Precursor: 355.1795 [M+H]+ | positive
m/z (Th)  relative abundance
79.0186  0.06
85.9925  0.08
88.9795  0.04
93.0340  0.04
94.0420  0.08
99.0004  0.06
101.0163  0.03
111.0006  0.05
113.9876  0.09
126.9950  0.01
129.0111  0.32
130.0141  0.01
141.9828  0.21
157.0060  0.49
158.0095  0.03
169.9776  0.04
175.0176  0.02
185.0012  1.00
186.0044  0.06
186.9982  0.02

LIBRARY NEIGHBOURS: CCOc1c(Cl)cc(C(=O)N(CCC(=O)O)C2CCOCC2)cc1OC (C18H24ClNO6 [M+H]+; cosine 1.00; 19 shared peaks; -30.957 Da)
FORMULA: C18H27ClN2O3
PRECURSOR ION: C18H28ClN2O3+
FRAGMENTS: 185.0012 C8H6ClO3+, 157.0060 C7H6ClO2+, 129.0111 C6H6ClO+
SMILES: CNC1CCCN(C(=O)c2cc(Cl)c(OCC(C)C)c(OC)c2)C1
INSTRUMENT: Bruker timsTOF Pro 2
COLLISION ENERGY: 60 eV
CCS: 194.8
